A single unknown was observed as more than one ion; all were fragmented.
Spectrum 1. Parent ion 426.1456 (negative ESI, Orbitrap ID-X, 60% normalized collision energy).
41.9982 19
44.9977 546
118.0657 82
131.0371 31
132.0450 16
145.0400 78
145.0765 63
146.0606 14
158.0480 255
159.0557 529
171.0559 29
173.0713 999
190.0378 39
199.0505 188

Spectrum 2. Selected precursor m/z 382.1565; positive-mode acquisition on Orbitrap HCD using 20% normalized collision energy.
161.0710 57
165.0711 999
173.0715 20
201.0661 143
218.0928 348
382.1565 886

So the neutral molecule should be 381.1474 from 426.1456 as [M+HCOO]-; 381.1492 from 382.1565 as [M+H]+.
- Suggest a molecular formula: C21H20FN3O3
- Peak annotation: from the [M+H]+ precursor, 218.0928 C11H12N3O2+, 201.0661 C11H9N2O2+, 165.0711 C10H10FO+, 161.0710 C9H9N2O+
- Structure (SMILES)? COc1cc2c(cc1F)CCC2NC(=O)Cn1c(C)nc2ccccc2c1=O
